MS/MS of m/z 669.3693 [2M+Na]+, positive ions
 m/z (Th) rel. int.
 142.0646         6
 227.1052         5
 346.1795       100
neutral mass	323.1897
formula	C18H26FNO3
fragments	142.0646 C10H8N+
name	2-[(2S,4S)-4-fluoro-2-(hydroxymethyl)pyrrolidine-1-carbonyl]-4,6-bis(propan-2-yl)phenol
smiles	C(C)(C)c1cc(C(C)C)cc(C(=O)N2CC(F)CC2CO)c1O
instrument	Bruker timsTOF Pro 2
collision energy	40 eV
ccs	255.6
